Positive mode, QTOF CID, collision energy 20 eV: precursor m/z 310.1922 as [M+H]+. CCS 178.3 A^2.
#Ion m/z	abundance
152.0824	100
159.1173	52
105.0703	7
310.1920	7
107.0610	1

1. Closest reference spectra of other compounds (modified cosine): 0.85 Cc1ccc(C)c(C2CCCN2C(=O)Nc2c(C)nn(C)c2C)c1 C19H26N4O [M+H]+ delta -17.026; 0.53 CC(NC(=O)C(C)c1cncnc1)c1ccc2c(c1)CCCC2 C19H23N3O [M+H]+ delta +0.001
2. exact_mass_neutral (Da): 309.1841
3. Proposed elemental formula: C19H23N3O
4. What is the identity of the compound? N-[1-(3-methylphenyl)cyclopentyl]-2-(pyrimidin-5-yl)propanamide
5. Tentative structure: Cc1cccc(C2(NC(=O)C(C)c3cncnc3)CCCC2)c1
